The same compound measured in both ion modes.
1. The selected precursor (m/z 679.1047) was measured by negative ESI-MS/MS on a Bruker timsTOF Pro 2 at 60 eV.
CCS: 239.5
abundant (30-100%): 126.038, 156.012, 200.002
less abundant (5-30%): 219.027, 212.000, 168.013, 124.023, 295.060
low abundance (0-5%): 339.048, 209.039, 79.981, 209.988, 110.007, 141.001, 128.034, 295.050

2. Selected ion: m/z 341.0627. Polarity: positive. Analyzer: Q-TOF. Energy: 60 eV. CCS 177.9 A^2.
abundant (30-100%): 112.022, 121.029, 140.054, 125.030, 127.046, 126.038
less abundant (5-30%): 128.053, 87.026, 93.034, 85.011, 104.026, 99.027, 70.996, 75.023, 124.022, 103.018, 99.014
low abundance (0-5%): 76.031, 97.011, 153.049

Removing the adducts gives 340.0560 from 679.1047 as [2M-H]-; 340.0554 from 341.0627 as [M+H]+.
Formula	C14H16N2O4S2
Fragments	from the [M+H]+ precursor, 140.054 C7H10NS+, 127.046 C6H9NS+, 125.030 C6H7NS+, 121.029 C7H5O2+, 112.022 C5H6NS+
Smiles	s1c(CC)cnc1CCNS(=O)(=O)c1cccc(C(=O)O)c1
